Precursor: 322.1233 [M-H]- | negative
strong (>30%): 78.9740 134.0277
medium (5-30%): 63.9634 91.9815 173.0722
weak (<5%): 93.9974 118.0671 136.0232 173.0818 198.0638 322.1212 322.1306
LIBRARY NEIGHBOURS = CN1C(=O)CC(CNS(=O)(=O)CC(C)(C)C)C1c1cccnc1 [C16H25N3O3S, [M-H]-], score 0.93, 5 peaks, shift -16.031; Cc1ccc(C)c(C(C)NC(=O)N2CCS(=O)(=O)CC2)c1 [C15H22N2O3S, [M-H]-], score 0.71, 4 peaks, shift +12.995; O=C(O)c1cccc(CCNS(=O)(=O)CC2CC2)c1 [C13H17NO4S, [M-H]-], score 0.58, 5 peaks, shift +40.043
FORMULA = C15H21N3O3S
PRECURSOR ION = C15H20N3O3S-
SMILES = CN1C(=O)CC(CNS(=O)(=O)CC2CC2)C1c1ccncc1
NAME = 1-cyclopropyl-N-{[(2R,3S)-1-methyl-5-oxo-2-(pyridin-4-yl)pyrrolidin-3-yl]methyl}methanesulfonamide
INSTRUMENT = Bruker timsTOF Pro 2
COLLISION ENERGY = 40 eV
CCS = 177.2
